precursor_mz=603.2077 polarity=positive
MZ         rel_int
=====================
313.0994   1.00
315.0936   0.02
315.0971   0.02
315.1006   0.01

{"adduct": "[2M+Na]+", "formula": "C15H18N2O2S", "instrument": "Bruker timsTOF Pro 2", "collision_energy": "20 eV", "ccs": "238.6"}
